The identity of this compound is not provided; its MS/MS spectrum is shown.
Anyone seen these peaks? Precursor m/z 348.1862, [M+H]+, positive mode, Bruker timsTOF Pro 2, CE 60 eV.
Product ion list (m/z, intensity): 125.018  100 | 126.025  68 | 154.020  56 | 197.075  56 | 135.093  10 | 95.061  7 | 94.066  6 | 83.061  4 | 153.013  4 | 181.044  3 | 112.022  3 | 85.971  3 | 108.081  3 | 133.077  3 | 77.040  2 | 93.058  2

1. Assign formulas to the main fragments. 197.075 C9H13N2OS+; 153.013 C6H5N2OS+; 135.093 C8H11N2+; 126.025 C5H6N2S+; 125.018 C5H5N2S+; 95.061 C5H7N2+; 94.066 C6H8N+; 83.061 C4H7N2+
2. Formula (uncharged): C17H25N5OS
3. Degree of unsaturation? 8
4. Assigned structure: Cc1nc(CC(C)C)c(NC(=O)N2CCCC2c2cnn(C)c2)s1
